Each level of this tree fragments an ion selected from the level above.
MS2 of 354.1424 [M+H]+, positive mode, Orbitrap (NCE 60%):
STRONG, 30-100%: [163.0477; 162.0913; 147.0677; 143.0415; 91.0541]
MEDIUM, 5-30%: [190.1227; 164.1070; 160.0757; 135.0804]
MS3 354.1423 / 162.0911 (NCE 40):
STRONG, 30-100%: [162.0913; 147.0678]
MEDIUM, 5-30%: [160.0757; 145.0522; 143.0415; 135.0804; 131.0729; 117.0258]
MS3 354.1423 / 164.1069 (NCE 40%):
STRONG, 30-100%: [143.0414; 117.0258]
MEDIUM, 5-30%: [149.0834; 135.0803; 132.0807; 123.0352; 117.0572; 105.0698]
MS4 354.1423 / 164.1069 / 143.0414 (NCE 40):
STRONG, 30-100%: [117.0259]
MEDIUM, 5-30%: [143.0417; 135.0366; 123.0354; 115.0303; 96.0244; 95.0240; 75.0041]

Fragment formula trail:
C17H19F3N3O2+, minus C7H7F3N2O gives C10H12NO+
C17H19F3N3O2+, minus C7H5F3N2O gives C10H14NO+
Q: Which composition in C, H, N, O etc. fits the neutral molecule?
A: C17H18F3N3O2
Q: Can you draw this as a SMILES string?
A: COc1cccc2c1CN(C(=O)C(C)n1ccc(C(F)(F)F)n1)CC2
